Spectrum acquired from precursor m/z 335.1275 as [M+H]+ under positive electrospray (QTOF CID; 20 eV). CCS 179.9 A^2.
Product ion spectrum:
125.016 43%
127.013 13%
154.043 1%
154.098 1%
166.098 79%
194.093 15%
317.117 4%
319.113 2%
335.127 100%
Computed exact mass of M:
334.1197
Best-matching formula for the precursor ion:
C16H20ClN4O2+
MS2 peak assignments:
194.093 C9H12N3O2+; 166.098 C8H12N3O+; 125.016 C7H6Cl+
Assignment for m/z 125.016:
C7H6Cl+
What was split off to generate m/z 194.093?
C7H8ClN
What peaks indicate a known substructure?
125.016 = chlorobenzyl
Q: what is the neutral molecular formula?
C16H19ClN4O2
How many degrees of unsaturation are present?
9
What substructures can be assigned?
amide; benzene ring; aryl chloride
Structure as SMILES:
O=C(Cn1nc2n(c1=O)CCCCC2)NCc1ccccc1Cl
What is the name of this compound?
N-[(2-chlorophenyl)methyl]-2-{3-oxo-2H,3H,5H,6H,7H,8H,9H-[1,2,4]triazolo[4,3-a]azepin-2-yl}acetamide
